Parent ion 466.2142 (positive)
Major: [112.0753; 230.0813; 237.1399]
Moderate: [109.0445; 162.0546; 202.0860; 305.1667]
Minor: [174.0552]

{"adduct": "[M+H]+", "neutral_mass": "465.2064", "candidate_formulas": "C26H28FN3O4 (+1.2 ppm), C20H29FN7O3P (+3.4 ppm), C27H29F2N3S (+4.1 ppm), C22H37Cl2NO5 (+4.4 ppm); 95 CHNOPSFCl formulas within 5 ppm", "formula": "C26H28FN3O4", "fragments": "237.1399 C13H18FN2O+; 230.0813 C13H12NO3+; 112.0753 C6H10NO+", "diagnostic_ions": "109.0445 = fluorobenzyl", "smiles": "N1(C(=O)CCCN2C(=O)c3ccc(C)cc3C2=O)CCC(C(=O)NCc2ccc(F)cc2)CC1", "instrument": "Orbitrap ID-X", "collision_energy": "NCE 30%"}
